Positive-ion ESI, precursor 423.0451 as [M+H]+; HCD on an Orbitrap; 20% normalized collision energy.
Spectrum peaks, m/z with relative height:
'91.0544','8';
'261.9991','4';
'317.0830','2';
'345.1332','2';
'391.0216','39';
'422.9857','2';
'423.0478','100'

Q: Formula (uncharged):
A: C20H15BrN4O2
Q: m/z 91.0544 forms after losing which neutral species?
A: C13H9BrN4O2
Q: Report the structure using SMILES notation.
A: COC(=O)c1ccccc1Nc1c(-c2ccccc2)nc2cnc(Br)cn12
Q: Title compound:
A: METHYL 2-({6-BROMO-2-PHENYLIMIDAZO[1,2-A]PYRAZIN-3-YL}AMINO)BENZOATE
